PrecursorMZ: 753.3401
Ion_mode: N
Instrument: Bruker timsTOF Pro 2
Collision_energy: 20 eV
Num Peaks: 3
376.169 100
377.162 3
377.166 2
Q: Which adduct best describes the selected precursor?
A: [2M-H]-
Q: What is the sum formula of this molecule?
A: C22H23N3O3
